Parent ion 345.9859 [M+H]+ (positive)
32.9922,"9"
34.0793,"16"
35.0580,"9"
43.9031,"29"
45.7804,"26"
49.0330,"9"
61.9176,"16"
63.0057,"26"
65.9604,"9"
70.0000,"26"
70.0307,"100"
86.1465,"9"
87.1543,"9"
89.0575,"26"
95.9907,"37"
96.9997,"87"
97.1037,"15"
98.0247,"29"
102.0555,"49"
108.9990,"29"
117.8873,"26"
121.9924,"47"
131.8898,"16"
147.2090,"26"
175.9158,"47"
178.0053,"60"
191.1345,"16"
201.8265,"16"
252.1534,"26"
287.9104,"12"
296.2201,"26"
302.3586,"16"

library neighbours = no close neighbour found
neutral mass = 344.9783
formula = C11H12BrN3O3S
precursor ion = C11H13BrN3O3S+
smiles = CCOC(=O)NCCc1nc(-c2sccc2Br)no1
name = ethyl N-{2-[3-(3-bromothiophen-2-yl)-1,2,4-oxadiazol-5-yl]ethyl}carbamate
instrument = Bruker timsTOF Pro 2
collision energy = 60 eV
ccs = 236.1
